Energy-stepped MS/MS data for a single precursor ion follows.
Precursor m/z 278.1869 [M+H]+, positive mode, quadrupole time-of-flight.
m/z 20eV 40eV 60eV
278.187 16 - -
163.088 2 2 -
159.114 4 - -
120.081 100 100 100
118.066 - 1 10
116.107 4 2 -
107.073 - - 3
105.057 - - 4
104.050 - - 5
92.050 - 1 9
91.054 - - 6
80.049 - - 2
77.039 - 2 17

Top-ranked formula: C15H23N3O2. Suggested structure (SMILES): CCC1COCCN1C(=O)NCCc1ccncc1C.
